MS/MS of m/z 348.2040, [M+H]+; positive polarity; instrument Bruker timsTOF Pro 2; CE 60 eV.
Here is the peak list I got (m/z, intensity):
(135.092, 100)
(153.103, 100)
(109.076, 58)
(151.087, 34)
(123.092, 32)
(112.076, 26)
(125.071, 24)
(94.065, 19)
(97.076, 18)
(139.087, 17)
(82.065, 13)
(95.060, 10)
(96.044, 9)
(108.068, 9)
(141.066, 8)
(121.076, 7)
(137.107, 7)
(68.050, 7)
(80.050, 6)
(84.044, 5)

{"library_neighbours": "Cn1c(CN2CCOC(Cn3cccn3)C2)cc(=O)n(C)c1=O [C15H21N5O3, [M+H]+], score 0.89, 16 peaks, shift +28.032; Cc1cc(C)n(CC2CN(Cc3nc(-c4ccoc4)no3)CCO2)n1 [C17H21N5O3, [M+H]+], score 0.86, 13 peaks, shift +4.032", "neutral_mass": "347.1957", "formula": "C17H25N5O3", "smiles": "Cc1cc(C)n(CC2CN(Cc3cc(=O)n(C)c(=O)n3C)CCO2)n1"}
